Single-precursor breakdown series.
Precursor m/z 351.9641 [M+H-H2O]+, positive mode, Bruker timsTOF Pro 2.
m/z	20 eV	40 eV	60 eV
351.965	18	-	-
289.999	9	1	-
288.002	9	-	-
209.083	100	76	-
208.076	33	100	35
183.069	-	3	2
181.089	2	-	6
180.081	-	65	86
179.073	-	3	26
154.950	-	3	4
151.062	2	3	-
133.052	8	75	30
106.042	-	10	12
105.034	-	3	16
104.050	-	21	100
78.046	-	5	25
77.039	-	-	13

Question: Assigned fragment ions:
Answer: 133.052 C8H7NO+, 106.042 C7H6O+, 105.034 C7H5O+, 104.050 C7H6N+, 78.046 C6H6+, 77.039 C6H5+
Question: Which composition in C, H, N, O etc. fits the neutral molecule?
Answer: C14H12BrNO4S
Question: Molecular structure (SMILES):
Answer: OC(=O)c1cc(C)ccc1NS(=O)(=O)c1ccccc1Br
